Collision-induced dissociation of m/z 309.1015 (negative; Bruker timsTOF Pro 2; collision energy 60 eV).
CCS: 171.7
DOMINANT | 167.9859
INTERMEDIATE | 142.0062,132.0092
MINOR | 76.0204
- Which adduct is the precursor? [M-H]-
- So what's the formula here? C15H19ClN2O3
- Major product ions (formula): 167.9859 C7H3ClNO2-; 142.0062 C6H5ClNO-; 132.0092 C7H2NO2-
- What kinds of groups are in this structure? amide, lactam, benzene ring, aryl chloride
- Deduced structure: CC(C)Oc1c(Cl)cccc1NC(=O)C1CCCC(=O)N1
